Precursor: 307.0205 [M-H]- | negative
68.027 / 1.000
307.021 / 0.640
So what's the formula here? C12H13BrN4O
Parent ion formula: C12H12BrN4O-
What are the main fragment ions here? 68.027 C2H2N3-
Output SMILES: Brc1ccc(NC(=O)CCn2cncn2)cc1C
MS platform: Bruker timsTOF Pro 2
Energy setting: 20/40/60 eV combined
CCS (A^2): 163.8
